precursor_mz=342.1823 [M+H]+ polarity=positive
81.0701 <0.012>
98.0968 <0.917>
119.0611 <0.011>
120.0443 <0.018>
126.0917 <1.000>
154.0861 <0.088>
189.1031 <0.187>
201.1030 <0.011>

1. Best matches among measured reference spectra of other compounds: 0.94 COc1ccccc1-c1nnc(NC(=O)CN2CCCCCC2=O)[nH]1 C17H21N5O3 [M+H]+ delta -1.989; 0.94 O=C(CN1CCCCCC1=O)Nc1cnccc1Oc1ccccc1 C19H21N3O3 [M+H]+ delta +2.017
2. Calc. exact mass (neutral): 341.1739
3. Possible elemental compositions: C12H23N9OS (+1.2 ppm), C18H28ClNO3 (-2.2 ppm), C19H23N3O3 (+3.2 ppm), C12H20FN9O2 (+7.7 ppm); 40 CHNOPSFCl formulas within 10 ppm
4. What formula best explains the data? C19H23N3O3
5. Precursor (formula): C19H24N3O3+
6. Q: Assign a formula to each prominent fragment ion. 189.1031 C11H13N2O+; 126.0917 C7H12NO+; 98.0968 C6H12N+
7. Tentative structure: Cc1nc(-c2ccc(NC(=O)CN3CCCCCC3=O)cc2)oc1C
8. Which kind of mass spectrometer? Bruker timsTOF Pro 2
9. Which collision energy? 40 eV
10. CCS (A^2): 192.2
